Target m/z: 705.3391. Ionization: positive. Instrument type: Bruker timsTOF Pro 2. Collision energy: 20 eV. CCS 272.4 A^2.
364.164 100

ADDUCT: [2M+Na]+
FORMULA: C19H23N3O3
